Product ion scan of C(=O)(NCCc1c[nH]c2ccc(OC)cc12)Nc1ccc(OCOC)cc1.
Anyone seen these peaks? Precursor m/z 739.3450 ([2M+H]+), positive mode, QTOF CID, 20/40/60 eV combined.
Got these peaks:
39.021[3],163.088[28] = C9H11N2O+,174.092[54] = C11H12NO+,188.110[3],217.099[25] = C12H13N2O2+,370.177[100] = C20H24N3O4+
CCS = 257.9
